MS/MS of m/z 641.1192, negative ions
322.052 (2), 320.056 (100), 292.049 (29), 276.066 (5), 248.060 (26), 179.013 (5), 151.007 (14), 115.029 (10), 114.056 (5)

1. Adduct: [2M-H]-
2. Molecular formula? C13H12ClN5O3
3. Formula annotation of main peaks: 320.056 C13H11ClN5O3-, 179.013 C7H4ClN4-, 114.056 C5H8NO2-
4. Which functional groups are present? carboxylic acid; amide; benzene ring; pyrrolidine; aryl chloride
5. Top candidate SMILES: O=C(O)C1CCN(C(=O)c2ccc(-n3cnnn3)cc2Cl)C1
6. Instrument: Bruker timsTOF Pro 2
7. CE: 40 eV
8. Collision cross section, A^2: 233.0
